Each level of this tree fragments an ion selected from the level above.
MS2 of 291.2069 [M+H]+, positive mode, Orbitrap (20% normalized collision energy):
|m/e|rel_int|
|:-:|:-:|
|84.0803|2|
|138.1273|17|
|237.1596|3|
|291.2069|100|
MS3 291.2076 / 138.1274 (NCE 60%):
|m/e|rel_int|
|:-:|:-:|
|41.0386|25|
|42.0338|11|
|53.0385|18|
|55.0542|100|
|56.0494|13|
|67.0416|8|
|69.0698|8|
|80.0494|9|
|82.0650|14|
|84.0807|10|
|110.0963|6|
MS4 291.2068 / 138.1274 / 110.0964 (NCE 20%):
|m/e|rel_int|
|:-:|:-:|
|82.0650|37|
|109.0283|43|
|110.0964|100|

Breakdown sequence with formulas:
C17H27N2O2+, minus C8H11NO2 gives C9H16N+, minus C2H4 gives C7H12N+
1. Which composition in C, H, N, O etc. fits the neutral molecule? C17H26N2O2
2. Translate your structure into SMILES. C(=O)(NC1CCN(CC2CC2)CC1)c1occc1C(C)C
